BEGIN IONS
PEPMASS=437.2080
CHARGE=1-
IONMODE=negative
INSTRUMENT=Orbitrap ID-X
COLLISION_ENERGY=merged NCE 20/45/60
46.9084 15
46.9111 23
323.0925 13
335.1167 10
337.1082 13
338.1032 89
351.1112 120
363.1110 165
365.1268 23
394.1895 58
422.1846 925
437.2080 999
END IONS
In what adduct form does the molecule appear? [M-H]-. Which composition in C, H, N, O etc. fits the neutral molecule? C26H26N6O. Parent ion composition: C26H25N6O-. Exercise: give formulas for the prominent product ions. 422.1846 C25H22N6O-, 363.1110 C22H13N5O-, 351.1112 C21H13N5O-, 338.1032 C20H12N5O-. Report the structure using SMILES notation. [nH]1c(-c2ccc3nc(-c4ccc(OC)cc4)[nH]c3c2)nc2ccc(N3CCN(C)CC3)cc12.
